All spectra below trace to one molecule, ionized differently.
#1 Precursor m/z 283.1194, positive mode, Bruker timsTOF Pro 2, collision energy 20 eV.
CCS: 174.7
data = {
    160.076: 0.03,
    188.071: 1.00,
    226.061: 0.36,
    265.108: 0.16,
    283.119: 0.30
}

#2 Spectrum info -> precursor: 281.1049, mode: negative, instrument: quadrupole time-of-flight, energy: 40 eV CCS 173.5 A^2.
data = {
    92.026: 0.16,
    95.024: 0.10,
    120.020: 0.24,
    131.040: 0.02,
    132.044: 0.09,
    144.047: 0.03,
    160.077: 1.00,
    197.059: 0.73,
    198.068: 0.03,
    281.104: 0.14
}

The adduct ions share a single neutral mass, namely 282.1121 from 283.1194 as [M+H]+, 282.1122 from 281.1049 as [M-H]-.
formula: C15H14N4O2
fragments: from the [M-H]- precursor, 198.068 C11H8N3O-, 160.077 C10H10NO-, 120.020 C5H2N3O-, 92.026 C4H2N3-
smiles: O=C(Nc1cnccn1)c1ccc(C(=O)NC2CC2)cc1
